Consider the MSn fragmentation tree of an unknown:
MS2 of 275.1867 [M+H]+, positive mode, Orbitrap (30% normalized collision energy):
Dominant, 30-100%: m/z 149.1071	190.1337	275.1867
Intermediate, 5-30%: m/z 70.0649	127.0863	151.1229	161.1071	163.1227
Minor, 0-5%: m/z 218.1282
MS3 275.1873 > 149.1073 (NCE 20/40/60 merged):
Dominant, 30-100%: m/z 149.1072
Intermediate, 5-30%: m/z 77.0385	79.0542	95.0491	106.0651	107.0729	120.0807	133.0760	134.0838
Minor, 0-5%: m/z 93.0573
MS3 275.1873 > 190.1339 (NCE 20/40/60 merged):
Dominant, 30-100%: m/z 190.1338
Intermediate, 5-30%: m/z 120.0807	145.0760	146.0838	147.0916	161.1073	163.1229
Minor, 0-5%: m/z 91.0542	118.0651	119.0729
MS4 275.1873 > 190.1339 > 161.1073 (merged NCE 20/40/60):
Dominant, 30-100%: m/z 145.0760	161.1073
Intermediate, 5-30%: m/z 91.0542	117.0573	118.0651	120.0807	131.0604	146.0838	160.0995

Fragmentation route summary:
C15H23N4O+ -(C6H10N2O)-> C9H13N2+
C15H23N4O+ -(C4H7NO)-> C11H16N3+ -(CH3N)-> C10H13N2+
FORMULA	C15H22N4O
SMILES	C=CCNC(=O)CN1CCc2ccnc(N(C)C)c2C1
